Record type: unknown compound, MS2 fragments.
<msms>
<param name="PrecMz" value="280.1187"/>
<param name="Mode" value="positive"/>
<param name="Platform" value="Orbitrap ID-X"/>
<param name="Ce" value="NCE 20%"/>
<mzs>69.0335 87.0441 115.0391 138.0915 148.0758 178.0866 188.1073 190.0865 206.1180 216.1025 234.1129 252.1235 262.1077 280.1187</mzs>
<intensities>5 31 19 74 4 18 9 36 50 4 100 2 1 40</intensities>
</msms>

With [M+H]+ as the ion type, we get M = 280.1187 - 1.0073 = 279.1114.
The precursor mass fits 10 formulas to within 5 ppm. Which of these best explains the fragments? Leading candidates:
C11H18FNO6 -1.4 ppm, 37%
C15H13N5O -2.1 ppm, 26%
C14H17NO5 +2.7 ppm, 100%
C12H19F2NO2S +3.5 ppm, 66%
The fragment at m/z 216.1025 argues against C12H19F2NO2S, since only C14H17NO5 gives a fit, namely C13H14NO2+.
Best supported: C14H17NO5, mass error +2.7 ppm, RDBE 7.
Peak-by-peak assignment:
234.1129 C13H16NO3+, loss of formic acid (or H2O + CO) (CH2O2)
206.1180 C12H16NO2+, loss of C2H2O3
190.0865 C11H12NO2+, loss of C3H6O3
188.1073 C12H14NO+, loss of C2H4O4
178.0866 C10H12NO2+, loss of C4H6O3
138.0915 C8H12NO+, loss of C6H6O4
115.0391 C5H7O3+, loss of C9H11NO2
87.0441 C4H7O2+, loss of C10H11NO3
69.0335 C4H5O+, loss of C10H13NO4
Substructure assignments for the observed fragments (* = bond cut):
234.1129 *C1CCC(C(=O)Nc2ccc(C)c(O)c2C)O1
206.1180 *CCC(*)C(=O)Nc1ccc(C)c(O)c1C
190.0865 *CC(*)C(=O)Nc1ccc(C)c(O)c1C
178.0866 *C(*)C(=O)Nc1ccc(C)c(O)c1C
The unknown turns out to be rac-(2R,5S)-5-[(3-hydroxy-2,4-dimethylphenyl)carbamoyl]oxolane-2-carboxylic acid; its formula is C14H17NO5 and its SMILES is Cc1ccc(NC(=O)C2CCC(C(=O)O)O2)c(C)c1O.
